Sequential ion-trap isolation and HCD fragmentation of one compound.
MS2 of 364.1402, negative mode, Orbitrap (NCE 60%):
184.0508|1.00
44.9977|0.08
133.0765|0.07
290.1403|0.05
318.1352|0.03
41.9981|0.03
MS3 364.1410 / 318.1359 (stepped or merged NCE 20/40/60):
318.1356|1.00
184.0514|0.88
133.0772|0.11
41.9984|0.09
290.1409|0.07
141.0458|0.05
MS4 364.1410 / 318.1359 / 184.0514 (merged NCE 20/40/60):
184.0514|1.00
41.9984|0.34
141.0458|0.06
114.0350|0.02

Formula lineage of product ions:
C19H18N5O3-, minus CH2O2 gives C18H16N5O-, minus C8H10N2 gives C10H6N3O-
adduct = [M+HCOO]-
formula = C18H17N5O
smiles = O=C(Nc1cccc(-c2ccn[nH]2)c1)c1ncnc2c1CCCC2
